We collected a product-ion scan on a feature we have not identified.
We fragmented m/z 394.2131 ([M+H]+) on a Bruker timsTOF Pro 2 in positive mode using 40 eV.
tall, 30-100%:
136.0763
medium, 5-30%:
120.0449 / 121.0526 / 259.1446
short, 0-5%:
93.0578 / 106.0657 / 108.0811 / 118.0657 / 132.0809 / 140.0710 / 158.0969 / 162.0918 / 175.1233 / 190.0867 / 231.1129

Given [M+H]+, one obtains M = 394.2131 - 1.0073 = 393.2058 Da.
61 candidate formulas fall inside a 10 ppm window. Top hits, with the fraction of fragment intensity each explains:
C20H28FN3O4 -1.4 ppm, 99%
C23H27N3O3 +1.5 ppm, 99%
C13H25F2N9O3 +2.5 ppm, 99%
C17H28N7O2P +4.1 ppm, 100%
C16H24FN9O2 +5.4 ppm, 100%
Candidate C23H27N3O3 preferred (+1.5 ppm, RDBE 12); candidates such as C17H28N7O2P achieve the same coverage only with more heteroatom kinds.
Main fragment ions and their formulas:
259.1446 C15H19N2O2+, loss of C8H9NO
136.0763 C8H10NO+, loss of C15H18N2O2
121.0526 C7H7NO+, loss of C16H21N2O2
120.0449 C7H6NO+, loss of C16H22N2O2
Explained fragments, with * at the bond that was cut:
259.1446 *C(=O)CC(*)C(=O)N1CCCN(c2ccccc2)CC1
136.0763 *CN(*)c1ccccc1OC
121.0526 *N(*)c1ccccc1OC
120.0449 *N(*)c1ccccc1OC
Spectrum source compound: COc1ccccc1N1CC(C(=O)N2CCCN(c3ccccc3)CC2)CC1=O, C23H27N3O3.
